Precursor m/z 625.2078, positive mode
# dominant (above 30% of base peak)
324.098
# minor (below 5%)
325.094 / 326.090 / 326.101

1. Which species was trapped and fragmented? [2M+Na]+
2. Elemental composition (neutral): C12H19N3O4S
3. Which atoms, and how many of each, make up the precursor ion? C24H38N6NaO8S2+
4. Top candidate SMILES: Cc1cc(C(=O)N2CCCCC2CNS(C)(=O)=O)on1
5. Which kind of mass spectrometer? Bruker timsTOF Pro 2
6. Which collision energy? 20/40/60 eV combined
